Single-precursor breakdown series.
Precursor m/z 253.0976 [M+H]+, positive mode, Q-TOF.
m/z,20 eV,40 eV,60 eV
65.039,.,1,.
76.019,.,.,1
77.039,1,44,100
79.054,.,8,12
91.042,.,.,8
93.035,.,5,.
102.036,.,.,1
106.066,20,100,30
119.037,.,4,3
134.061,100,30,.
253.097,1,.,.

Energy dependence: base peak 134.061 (C8H8NO+) at low CE -> 77.039 (C6H5+) at high CE.
fragments	134.061 C8H8NO+; 106.066 C7H8N+; 79.054 C6H7+; 77.039 C6H5+
formula	C15H12N2O2
smiles	CN(C(=O)Oc1ccc(C#N)cc1)c1ccccc1
